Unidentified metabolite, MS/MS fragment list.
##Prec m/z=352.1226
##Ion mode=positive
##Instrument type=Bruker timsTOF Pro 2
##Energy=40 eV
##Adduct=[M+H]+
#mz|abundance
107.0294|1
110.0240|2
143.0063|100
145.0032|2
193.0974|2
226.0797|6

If [M+H]+ is correct, the neutral compound is 352.1226 - 1.0073 = 351.1153 Da.
Elemental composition C17H19ClFN3O2 (+1.0 ppm, RDBE 9), picked from 76 formulas within 10 ppm.
Annotated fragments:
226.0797 C12H14ClFN+, loss of C5H6N2O2
143.0063 C7H5ClF+, loss of C10H15N3O2
Putative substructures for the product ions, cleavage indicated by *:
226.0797 *C1CCCN(Cc2ccc(F)cc2Cl)C1
143.0063 *Cc1ccc(F)cc1Cl
Annotation: c1(C(=O)NC2CCCN(Cc3ccc(F)cc3Cl)C2)cc(C)on1, C17H19ClFN3O2
